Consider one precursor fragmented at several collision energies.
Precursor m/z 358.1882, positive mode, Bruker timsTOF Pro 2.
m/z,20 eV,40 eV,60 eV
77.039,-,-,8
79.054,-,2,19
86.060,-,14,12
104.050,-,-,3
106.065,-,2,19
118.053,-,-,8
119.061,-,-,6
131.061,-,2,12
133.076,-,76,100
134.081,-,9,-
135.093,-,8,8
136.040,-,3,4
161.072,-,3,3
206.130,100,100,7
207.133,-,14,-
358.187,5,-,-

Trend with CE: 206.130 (C11H16N3O+) dominant early, 133.076 (C8H9N2+) dominant late.
Q: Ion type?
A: [M+H]+
Q: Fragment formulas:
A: 206.130 C11H16N3O+; 133.076 C8H9N2+; 131.061 C8H7N2+; 106.065 C7H8N+; 86.060 C4H8NO+
Q: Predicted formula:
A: C18H23N5O3
Q: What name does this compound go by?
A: N-{2-[(dimethylcarbamoyl)methyl]-4,5,6,7-tetrahydro-2H-indazol-7-yl}-2-methoxypyridine-3-carboxamide
Q: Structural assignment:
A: COc1ncccc1C(=O)NC1CCCc2cn(CC(=O)N(C)C)nc21
